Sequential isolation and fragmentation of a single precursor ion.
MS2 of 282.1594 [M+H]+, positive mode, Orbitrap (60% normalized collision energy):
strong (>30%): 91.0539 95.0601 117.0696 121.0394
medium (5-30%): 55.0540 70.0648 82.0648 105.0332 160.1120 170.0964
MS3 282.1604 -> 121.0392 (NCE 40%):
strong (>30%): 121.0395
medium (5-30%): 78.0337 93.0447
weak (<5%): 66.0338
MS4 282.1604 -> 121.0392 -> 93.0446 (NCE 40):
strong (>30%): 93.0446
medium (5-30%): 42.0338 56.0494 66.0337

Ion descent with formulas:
C17H20N3O+ -(C11H15N)-> C6H5N2O+ -(CO)-> C5H5N2+
Formula: C17H19N3O
Smiles: O=C(Nc1ccncc1)N1CCCCC1c1ccccc1
